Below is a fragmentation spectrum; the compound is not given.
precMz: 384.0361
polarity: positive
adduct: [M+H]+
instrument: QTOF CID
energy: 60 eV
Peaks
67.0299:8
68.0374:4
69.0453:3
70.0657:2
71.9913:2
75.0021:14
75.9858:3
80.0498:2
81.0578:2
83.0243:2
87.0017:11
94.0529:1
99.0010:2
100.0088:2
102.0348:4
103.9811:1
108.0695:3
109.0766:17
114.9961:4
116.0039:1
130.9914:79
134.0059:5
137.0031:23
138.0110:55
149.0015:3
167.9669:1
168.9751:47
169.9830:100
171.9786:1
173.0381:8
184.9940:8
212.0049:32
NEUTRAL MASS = 383.0277
PRECURSOR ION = C14H15ClN5O2S2+
FORMULA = C14H14ClN5O2S2
NAME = N-[3-(2-chlorophenyl)-1,2,4-thiadiazol-5-yl]-1-(propan-2-yl)-1H-imidazole-4-sulfonamide
SMILES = CC(C)n1cnc(S(=O)(=O)Nc2nc(-c3ccccc3Cl)ns2)c1
